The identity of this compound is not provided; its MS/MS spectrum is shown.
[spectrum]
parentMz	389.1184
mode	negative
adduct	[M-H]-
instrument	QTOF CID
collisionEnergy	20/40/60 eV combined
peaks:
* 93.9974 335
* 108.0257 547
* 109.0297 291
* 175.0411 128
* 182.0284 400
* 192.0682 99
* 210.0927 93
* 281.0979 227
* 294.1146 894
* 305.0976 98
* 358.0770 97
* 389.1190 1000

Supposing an [M-H]- ion, M works out to 389.1184 + 1.0073 = 390.1257 Da.
148 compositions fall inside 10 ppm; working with C19H22N2O5S (+1.9 ppm; RDBE 10).
Candidate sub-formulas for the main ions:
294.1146 C18H16NO3-, loss of CH5NO2S
281.0979 C13H17N2O3S-, loss of C6H4O2
182.0284 C8H8NO2S-, loss of C11H13NO3
109.0297 C6H5O2-, loss of C13H16N2O3S
93.9974 CH4NO2S-, loss of C18H17NO3
Observed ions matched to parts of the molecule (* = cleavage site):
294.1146 *Cc1ccccc1CNC(=O)C1Oc2ccccc2OC1C
281.0979 *C(C)C(*)C(=O)NCc1ccccc1CS(=O)(=O)NC
182.0284 *c1ccccc1CS(=O)(=O)NC
109.0297 *Oc1ccccc1O*
Everything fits CNS(=O)(=O)Cc1ccccc1CNC(=O)C1Oc2ccccc2OC1C, a C19H22N2O5S molecule.
